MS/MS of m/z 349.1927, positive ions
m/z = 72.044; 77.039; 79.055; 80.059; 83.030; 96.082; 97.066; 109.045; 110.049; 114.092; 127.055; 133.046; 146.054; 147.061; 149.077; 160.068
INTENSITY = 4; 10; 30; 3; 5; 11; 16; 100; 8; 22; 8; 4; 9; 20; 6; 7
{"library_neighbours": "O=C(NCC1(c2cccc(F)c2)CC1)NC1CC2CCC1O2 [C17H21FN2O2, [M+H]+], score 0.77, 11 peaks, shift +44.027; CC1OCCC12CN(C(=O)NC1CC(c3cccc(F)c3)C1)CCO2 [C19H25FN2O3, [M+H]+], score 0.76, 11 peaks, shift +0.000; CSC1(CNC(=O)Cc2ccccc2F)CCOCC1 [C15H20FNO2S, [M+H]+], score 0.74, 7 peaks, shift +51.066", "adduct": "[M+H]+", "candidate_formulas": "C10H27F2N6O3P (+1.1 ppm), C14H28F4N2OS (-1.2 ppm), C19H25FN2O3 (+1.4 ppm), C15H29F4O2P (+3.7 ppm); 40 CHNOPSFCl formulas within 10 ppm", "formula": "C19H25FN2O3", "fragments": "147.061 C10H8F+, 146.054 C10H7F+, 114.092 C6H12NO+, 109.045 C7H6F+, 97.066 C6H9O+, 96.082 C6H10N+, 79.055 C6H7+, 77.039 C6H5+", "groups": "urea; benzene ring; aryl fluoride", "smiles": "O=C(NC1CC2CCC1O2)NC1(Cc2ccc(F)cc2)CCOCC1", "instrument": "Bruker timsTOF Pro 2", "collision_energy": "60 eV", "ccs": "176.8"}
